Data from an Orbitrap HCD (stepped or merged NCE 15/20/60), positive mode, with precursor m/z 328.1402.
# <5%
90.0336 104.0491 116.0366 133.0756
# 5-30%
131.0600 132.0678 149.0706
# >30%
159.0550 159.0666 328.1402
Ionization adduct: [M+H]+. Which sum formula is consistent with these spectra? C16H17N5O3. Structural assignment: CN1C(=O)NC2(CCN(C(=O)c3ccc4c(c3)ncn4C)C2)C1=O.
